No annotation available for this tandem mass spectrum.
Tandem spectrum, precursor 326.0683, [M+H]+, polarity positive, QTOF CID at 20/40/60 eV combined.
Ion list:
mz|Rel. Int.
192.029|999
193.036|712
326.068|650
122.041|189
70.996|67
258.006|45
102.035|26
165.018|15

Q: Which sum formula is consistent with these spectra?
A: C15H16FNO2S2
Q: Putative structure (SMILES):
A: O=S(=O)(Cc1csc(-c2ccccc2F)n1)C1CCCC1
Q: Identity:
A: 4-[(cyclopentanesulfonyl)methyl]-2-(2-fluorophenyl)-1,3-thiazole
